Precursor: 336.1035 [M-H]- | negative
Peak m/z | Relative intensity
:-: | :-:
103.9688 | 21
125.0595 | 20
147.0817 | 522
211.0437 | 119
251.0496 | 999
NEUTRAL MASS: 337.1096
FORMULA: C15H19N3O4S
SMILES: CCCc1nnc(NS(=O)(=O)c2cccc3c2OC(C)(C)C3)o1
NAME: 2,2-dimethyl-N-(5-propyl-1,3,4-oxadiazol-2-yl)-2,3-dihydro-1-benzofuran-7-sulfonamide
INSTRUMENT: Bruker timsTOF Pro 2
COLLISION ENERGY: 40 eV
CCS: 179.2
